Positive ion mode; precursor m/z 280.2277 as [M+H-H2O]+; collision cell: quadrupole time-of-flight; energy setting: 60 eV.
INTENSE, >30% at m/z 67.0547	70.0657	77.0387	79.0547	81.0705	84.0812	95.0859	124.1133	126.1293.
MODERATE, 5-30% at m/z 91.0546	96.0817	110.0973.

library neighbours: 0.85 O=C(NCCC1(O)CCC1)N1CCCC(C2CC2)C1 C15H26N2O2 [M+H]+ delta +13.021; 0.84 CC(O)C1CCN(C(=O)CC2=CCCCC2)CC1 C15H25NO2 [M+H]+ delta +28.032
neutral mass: 297.2304
formula: C17H31NO3
fragments: 95.0859 C7H11+, 81.0705 C6H9+, 79.0547 C6H7+, 70.0657 C4H8N+, 67.0547 C5H7+
smiles: C1CCCCC1(O)CC(=O)N1CCCCC(CCOC)C1
